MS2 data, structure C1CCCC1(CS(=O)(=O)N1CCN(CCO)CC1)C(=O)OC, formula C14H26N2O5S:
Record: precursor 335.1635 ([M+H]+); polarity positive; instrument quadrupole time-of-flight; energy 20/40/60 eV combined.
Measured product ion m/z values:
strong (>30%): 81.071 335.164
medium (5-30%): 79.056 99.093 109.066 131.119 205.054 275.143 303.139
weak (<5%): 127.088 129.103 211.182
CCS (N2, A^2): 177.8
